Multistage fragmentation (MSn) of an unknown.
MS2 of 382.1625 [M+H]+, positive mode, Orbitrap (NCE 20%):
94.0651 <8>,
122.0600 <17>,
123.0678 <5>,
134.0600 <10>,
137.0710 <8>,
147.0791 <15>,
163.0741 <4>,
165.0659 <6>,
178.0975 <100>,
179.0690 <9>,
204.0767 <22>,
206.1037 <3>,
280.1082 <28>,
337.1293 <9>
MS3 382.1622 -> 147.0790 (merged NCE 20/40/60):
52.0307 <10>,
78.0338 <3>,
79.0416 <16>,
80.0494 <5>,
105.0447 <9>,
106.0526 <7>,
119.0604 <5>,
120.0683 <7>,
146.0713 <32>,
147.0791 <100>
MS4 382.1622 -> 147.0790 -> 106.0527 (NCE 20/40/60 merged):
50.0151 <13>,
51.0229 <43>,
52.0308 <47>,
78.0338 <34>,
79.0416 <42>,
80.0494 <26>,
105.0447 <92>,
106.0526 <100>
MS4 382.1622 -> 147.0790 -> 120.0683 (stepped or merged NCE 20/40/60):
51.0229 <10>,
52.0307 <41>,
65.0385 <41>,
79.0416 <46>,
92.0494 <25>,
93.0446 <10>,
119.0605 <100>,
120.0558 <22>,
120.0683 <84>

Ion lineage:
C18H20N7O3+ -(C10H11N4O3)-> C8H9N3+ -(C2H3N)-> C6H6N2+
C18H20N7O3+ -(C10H11N4O3)-> C8H9N3+ -(CHN)-> C7H8N2+
Give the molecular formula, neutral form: C18H19N7O3. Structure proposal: c1ccc(C(N)=O)cc1CNC(=O)Nc1ccc(OC)c(-n2nnnc2C)c1.
